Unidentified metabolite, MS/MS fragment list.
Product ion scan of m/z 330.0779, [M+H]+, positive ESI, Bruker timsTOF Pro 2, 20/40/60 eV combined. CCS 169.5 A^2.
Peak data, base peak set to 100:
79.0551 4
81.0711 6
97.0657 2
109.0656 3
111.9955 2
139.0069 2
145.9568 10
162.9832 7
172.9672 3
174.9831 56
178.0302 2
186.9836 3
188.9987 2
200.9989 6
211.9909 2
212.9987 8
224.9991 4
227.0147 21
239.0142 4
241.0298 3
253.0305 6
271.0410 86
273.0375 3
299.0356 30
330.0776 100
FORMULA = C14H17Cl2N3O2
SMILES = CNC(=O)C12CCOCC1CN(c1ncc(Cl)cc1Cl)C2
